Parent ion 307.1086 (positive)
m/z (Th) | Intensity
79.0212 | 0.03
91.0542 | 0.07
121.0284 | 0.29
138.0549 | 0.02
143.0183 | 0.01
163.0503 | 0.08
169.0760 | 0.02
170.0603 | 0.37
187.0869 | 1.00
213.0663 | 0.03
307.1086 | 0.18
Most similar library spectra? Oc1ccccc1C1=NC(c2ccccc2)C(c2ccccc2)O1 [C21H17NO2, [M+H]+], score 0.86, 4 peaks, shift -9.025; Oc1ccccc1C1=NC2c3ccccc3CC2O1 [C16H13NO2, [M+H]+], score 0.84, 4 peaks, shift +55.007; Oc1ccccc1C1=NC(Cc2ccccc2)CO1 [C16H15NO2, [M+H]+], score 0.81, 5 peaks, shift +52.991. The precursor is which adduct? [M+H]+. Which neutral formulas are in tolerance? C12H20Cl2N4O (-0.3 ppm), C15H15FN2O4 (-0.9 ppm), C18H14N2O3 (+2.9 ppm), C8H12F2N8O3 (+4.2 ppm); 25 CHNOPSFCl formulas within 5 ppm. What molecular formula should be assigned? C18H14N2O3. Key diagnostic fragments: 91.0542 = benzyl/tropylium. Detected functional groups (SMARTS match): amide, phenol, benzene ring. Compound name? HNASH. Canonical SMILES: O=C(NN=Cc1c(O)ccc2ccccc12)c1ccccc1O. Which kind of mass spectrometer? Orbitrap ID-X. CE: NCE 20%.
